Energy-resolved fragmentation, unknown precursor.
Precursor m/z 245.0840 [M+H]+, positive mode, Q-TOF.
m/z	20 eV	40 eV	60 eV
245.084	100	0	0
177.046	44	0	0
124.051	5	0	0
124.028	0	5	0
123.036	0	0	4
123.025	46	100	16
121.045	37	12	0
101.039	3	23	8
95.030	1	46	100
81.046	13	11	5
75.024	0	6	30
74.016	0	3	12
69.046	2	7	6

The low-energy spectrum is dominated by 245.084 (C12H10FN4O+), the high-energy spectrum by 95.030 (C6H4F+).
fragments: 177.046 C9H6FN2O+, 95.030 C6H4F+
formula: C12H9FN4O
smiles: Fc1cccc(-c2nnc(Cn3ccnc3)o2)c1
